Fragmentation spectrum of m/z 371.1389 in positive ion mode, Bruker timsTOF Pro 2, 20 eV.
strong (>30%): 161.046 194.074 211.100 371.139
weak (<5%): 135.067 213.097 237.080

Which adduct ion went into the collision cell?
[M+H]+
Suggest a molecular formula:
C18H19ClN6O
For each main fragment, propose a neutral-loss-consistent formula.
211.100 C11H16ClN2+, 194.074 C11H13ClN+, 161.046 C7H5N4O+
Suggested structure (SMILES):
O=C(Nc1nc2ccccn2n1)NC1CCCN(c2ccccc2Cl)C1
Compound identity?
1-[1-(2-chlorophenyl)piperidin-3-yl]-3-{[1,2,4]triazolo[1,5-a]pyridin-2-yl}urea
